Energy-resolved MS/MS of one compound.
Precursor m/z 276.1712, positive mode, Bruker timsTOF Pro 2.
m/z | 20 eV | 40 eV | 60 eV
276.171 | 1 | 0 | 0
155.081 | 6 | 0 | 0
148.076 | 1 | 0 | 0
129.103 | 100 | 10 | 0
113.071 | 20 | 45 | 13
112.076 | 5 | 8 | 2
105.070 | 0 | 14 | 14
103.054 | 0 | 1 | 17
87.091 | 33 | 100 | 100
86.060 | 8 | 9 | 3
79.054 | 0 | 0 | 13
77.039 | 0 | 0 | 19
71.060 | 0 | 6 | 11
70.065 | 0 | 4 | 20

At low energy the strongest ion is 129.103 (C6H13N2O+), but at high energy 87.091 (C4H11N2+) outgrows it.
Adduct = [M+H]+
Formula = C15H21N3O2
Smiles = CC(=O)N1CCN(C(=O)NCCc2ccccc2)CC1
